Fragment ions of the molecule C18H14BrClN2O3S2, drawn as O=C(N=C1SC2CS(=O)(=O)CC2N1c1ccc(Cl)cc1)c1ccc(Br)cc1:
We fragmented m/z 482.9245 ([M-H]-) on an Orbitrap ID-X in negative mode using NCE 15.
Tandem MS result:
MAJOR (>30%)	148.9724	151.0055
MODERATE (5-30%)	178.0415	242.0030
MINOR (<5%)	184.9934
